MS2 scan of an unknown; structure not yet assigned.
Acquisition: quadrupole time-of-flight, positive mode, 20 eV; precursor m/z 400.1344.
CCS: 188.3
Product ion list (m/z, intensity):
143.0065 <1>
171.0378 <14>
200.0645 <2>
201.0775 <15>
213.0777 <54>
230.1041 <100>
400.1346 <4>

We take [M+H]+, so the intact neutral weighs 400.1344 - 1.0073 = 399.1271 Da.
Taking C20H19ClFN5O from the 144 candidates at 10 ppm (+2.3 ppm error, RDBE 13).
Sub-formulas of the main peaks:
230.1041 C11H12N5O+, loss of C9H8ClF
213.0777 C11H9N4O+, loss of C9H11ClFN
201.0775 C10H9N4O+, loss of C10H11ClFN
171.0378 C9H9ClF+, loss of C11H11N5O
Substructure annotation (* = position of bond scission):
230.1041 *NCc1nnc2n(C)c(=O)c3ccccc3n12
213.0777 *Cc1nnc2n(C)c(=O)c3ccccc3n12
201.0775 *c1nnc2n(C)c(=O)c3ccccc3n12
171.0378 *C(C)(C)c1cccc(Cl)c1F
Verdict: Cn1c(=O)c2ccccc2n2c(CNC(C)(C)c3cccc(Cl)c3F)nnc12 (formula C20H19ClFN5O).
